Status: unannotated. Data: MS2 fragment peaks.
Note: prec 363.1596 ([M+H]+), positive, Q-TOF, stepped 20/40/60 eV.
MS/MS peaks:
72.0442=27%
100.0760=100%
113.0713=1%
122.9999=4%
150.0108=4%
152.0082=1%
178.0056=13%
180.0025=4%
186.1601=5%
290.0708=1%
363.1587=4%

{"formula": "C18H23ClN4O2", "smiles": "CCN(CC)C(=O)N1CCN(C(=O)c2cc3cc(Cl)ccc3[nH]2)CC1", "name": "4-(5-chloro-1H-indole-2-carbonyl)-N,N-diethylpiperazine-1-carboxamide"}
